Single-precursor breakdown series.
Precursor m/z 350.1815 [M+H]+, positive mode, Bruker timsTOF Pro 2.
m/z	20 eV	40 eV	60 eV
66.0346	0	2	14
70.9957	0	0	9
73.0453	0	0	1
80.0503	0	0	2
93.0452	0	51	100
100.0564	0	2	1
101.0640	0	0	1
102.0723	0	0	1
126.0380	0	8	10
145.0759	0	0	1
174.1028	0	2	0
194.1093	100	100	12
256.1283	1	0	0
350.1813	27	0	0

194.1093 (C10H13FN3+) rules the low-energy spectrum, and 93.0452 (C5H5N2+) rules the high-energy one.
- Assigned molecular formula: C17H24FN5S
- Top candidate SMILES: CCc1nc(CN(C)CC2CC(F)CN2Cc2cncnc2)cs1
